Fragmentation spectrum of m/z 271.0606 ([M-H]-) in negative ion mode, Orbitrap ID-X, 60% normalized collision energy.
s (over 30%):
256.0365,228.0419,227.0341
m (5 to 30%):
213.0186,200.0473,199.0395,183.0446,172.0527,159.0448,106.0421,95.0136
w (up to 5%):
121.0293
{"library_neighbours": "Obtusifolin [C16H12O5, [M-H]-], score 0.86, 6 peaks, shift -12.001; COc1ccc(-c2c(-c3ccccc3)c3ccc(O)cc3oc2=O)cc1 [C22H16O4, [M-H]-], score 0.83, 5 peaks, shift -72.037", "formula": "C15H12O5", "class": "Benzopyrans / 1-benzopyrans", "smiles": "COc1cc(O)c2c(=O)c3c(C)cc(O)cc3oc2c1", "name": "Griseoxanthone C", "main_family": "Trichocomaceae"}
